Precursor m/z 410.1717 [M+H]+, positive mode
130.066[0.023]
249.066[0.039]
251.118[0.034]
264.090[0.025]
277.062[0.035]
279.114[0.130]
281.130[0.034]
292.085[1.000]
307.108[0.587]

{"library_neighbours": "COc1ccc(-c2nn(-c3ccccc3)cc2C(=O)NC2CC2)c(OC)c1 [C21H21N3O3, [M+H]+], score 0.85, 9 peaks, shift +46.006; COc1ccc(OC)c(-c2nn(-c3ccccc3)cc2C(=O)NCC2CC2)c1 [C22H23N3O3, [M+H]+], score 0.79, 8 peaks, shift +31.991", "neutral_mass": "409.1638", "formula": "C22H23N3O5", "smiles": "n1c(-c2ccc(OC)cc2OC)c(C(=O)N(C)CCC(=O)O)cn1-c1ccccc1", "instrument": "Bruker timsTOF Pro 2", "collision_energy": "40 eV", "ccs": "201.4"}
